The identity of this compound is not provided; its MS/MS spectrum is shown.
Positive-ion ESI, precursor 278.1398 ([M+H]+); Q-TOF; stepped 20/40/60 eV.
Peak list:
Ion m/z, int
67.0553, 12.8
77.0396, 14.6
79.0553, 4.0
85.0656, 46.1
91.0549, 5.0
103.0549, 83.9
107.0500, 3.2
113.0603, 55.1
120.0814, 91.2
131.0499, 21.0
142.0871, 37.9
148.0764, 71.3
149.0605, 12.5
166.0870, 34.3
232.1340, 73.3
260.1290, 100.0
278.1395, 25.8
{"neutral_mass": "277.1314", "diagnostic_ions": "77.0396 = phenyl", "formula": "C15H19NO4", "rdbe": "7", "smiles": "C1CCC(C(=O)NCC(C(=O)O)c2ccccc2)CO1"}
